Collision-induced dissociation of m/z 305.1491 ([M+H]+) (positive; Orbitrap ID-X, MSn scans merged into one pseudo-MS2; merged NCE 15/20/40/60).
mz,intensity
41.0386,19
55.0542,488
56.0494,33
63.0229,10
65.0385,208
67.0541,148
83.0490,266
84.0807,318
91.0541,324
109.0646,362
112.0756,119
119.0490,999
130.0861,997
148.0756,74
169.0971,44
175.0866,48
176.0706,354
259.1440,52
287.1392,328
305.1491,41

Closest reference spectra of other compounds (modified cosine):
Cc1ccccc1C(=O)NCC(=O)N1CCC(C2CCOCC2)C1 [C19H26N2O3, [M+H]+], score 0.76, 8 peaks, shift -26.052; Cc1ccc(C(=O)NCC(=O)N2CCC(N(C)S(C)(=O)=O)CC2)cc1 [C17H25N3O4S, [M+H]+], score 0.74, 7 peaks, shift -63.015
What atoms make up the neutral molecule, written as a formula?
C16H20N2O4
Assign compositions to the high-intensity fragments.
176.0706 C10H10NO2+, 130.0861 C6H12NO2+, 119.0490 C8H7O+, 109.0646 C7H9O+, 55.0542 C4H7+
Identify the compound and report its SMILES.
O=C(CNC(=O)c1cccc(C)c1)NCC1(C(=O)O)CCC1
